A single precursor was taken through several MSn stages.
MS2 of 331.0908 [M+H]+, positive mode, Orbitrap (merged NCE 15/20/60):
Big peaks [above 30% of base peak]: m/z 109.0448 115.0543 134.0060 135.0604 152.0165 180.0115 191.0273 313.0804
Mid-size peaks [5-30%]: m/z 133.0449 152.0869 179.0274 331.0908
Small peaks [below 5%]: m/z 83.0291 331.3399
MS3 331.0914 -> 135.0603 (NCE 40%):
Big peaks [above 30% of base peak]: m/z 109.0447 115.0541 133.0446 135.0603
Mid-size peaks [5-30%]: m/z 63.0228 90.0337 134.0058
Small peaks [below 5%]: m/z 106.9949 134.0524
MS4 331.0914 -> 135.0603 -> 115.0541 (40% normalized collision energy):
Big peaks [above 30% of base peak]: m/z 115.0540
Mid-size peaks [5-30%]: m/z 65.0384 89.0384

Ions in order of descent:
C17H16FN2O2S+ -(C8H8N2O2S)-> C9H8F+ -(FH)-> C9H7+
1. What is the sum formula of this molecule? C17H15FN2O2S
2. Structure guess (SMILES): O=C(NCC(CO)c1ccc(F)cc1)c1nsc2ccccc12
